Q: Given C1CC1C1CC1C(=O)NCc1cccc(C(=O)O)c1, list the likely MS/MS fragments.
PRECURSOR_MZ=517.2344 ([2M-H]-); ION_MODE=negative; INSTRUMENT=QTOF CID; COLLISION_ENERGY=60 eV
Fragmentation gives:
mz,intensity,formula
77.0409,2,C6H5-
104.0505,19,C7H6N-
124.0774,67,C7H10NO-
132.0437,8,C8H6NO-
214.1250,100,C14H16NO-
258.1135,7,C15H16NO3-
